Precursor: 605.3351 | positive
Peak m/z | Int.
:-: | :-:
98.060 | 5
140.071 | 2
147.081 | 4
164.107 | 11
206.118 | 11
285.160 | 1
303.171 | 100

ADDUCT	[2M+H]+
NEUTRAL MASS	302.1630
FORMULA	C17H22N2O3
GROUPS	amide; lactam; benzene ring
NAME	N-(8-methyl-3,4-dihydro-2H-1-benzopyran-3-yl)-2-(6-oxopiperidin-2-yl)acetamide
SMILES	Cc1cccc2c1OCC(NC(=O)CC1CCCC(=O)N1)C2
INSTRUMENT	Bruker timsTOF Pro 2
COLLISION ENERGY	40 eV
CCS	248.9
